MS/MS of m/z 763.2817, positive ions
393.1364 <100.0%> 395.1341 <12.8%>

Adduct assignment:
[2M+Na]+
Determine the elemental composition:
C18H24ClFN2O3
Instrument:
Bruker timsTOF Pro 2
Collision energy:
20/40/60 eV combined
CCS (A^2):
262.5
